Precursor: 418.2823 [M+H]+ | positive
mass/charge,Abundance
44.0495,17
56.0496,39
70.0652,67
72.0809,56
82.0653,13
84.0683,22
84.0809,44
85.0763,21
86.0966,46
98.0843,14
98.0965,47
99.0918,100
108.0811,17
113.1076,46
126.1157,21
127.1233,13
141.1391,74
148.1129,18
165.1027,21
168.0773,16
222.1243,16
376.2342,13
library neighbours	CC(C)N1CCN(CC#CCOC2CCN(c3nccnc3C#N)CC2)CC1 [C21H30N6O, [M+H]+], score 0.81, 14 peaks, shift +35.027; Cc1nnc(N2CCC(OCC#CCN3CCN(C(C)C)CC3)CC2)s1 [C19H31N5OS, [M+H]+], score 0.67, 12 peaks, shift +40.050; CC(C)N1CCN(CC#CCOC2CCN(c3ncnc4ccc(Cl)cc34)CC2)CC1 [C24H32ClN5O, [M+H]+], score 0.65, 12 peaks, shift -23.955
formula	C22H35N5O3
fragments	141.1391 C8H17N2+; 99.0918 C5H11N2+; 70.0652 C4H8N+
diagnostic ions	84.0809 = tetrahydropyridinium (piperidine type)
smiles	O(CC#CCN1CCN(C(C)C)CC1)C1CCN(c2cc(=O)n(C)c(=O)n2C)CC1
instrument	Orbitrap ID-X
collision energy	NCE 60
